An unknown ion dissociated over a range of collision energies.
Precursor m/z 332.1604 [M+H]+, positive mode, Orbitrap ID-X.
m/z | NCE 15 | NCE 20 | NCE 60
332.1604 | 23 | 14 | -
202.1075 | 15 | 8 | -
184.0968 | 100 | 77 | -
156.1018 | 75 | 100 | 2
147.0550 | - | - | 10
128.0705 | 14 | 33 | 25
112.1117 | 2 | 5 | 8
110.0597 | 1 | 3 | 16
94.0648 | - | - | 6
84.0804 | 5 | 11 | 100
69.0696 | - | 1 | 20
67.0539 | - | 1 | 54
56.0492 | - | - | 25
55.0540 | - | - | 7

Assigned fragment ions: 156.1018 C8H14NO2+; 128.0705 C6H10NO2+; 110.0597 C6H8NO+; 84.0804 C5H10N+; 69.0696 C5H9+; 67.0539 C5H7+; 56.0492 C3H6N+. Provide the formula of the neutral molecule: C17H21N3O4. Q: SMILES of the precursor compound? O=C(OCC)C1CCN(c2nc(-c3ccc(OC)cc3)no2)CC1. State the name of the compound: ethyl 1-[3-(4-methoxyphenyl)-1,2,4-oxadiazol-5-yl]piperidine-4-carboxylate.
